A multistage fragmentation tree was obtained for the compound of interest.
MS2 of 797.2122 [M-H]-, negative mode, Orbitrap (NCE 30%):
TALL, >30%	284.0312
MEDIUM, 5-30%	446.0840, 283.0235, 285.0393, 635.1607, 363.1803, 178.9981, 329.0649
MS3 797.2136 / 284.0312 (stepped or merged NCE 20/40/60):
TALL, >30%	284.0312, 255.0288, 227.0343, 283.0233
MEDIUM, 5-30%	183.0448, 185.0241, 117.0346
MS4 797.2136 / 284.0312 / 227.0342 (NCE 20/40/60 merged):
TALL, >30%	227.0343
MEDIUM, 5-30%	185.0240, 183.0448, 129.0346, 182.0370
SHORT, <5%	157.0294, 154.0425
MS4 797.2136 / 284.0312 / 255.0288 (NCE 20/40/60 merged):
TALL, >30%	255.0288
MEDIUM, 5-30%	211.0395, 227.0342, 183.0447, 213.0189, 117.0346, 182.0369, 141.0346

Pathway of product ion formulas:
C35H41O21-, minus C20H33O15 gives C15H8O6-, minus CHO gives C14H7O5-
Question: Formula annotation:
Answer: C35H42O21
Question: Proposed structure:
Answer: CC(=O)OCC1OC(Oc2c(-c3ccc(O)cc3)oc3cc(OC4OC(CO)C(O)C(O)C4O)cc(O)c3c2=O)C(OC2OC(C)C(O)C(O)C2O)C(O)C1O
